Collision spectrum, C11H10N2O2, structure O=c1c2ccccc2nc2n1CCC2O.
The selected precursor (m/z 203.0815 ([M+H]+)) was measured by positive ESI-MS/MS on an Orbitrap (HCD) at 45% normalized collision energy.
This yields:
   Product m/z      Rel. Int.
       82.0288            175
      130.0653             61
      157.0762             64
      158.0602             52
      167.0607             30
      184.0636             42
      185.0712            999
      203.0819             20
